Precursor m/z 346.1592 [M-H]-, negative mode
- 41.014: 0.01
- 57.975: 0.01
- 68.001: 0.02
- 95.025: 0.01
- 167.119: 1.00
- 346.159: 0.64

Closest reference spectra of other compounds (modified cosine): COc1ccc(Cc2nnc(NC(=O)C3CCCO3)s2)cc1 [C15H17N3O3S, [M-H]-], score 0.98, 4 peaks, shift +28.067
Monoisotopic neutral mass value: 347.1667
State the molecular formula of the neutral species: C18H25N3O2S
How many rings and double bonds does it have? 8
Notes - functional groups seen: amide; methoxy; benzene ring
Please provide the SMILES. CCCCC(CC)C(=O)Nc1nnc(Cc2ccc(OC)cc2)s1
MS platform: Orbitrap ID-X
Which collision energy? merged NCE 20/45/60
